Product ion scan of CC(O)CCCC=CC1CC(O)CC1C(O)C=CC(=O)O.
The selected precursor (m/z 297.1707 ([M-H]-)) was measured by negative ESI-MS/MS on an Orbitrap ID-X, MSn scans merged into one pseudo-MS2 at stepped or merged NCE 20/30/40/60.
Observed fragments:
Mass | rel_int (%) | ion
41.0030 | 3.8 | C2HO-
43.0187 | 4.4 | C2H3O-
57.0344 | 5.7 | C3H5O-
81.0345 | 2.6 | C5H5O-
83.0502 | 13.3 | C5H7O-
84.0216 | 2.0 | C4H4O2-
95.0502 | 4.5 | C6H7O-
101.0244 | 3.9 | C4H5O3-
113.0608 | 3.9 | C6H9O2-
139.0765 | 3.2 | C8H11O2-
163.1128 | 3.4 | C11H15O-
179.1439 | 52.5 | C12H19O-
195.1386 | 2.1 | C12H19O2-
235.1695 | 57.7 | C15H23O2-
297.1691 | 100.0 | 
